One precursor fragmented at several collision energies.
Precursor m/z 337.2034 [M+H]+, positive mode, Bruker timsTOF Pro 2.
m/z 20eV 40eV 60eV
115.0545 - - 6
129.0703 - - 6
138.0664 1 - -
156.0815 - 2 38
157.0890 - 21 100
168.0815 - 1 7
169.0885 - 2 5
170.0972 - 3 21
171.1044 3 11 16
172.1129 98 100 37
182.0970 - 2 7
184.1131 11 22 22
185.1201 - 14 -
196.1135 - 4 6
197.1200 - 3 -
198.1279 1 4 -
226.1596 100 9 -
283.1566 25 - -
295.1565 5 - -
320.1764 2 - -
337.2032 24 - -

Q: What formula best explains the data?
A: C20H24N4O
Q: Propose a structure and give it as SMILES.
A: Cc1ccc2c(CCNC(=O)c3ccnn3C3CCC3)cn(C)c2c1
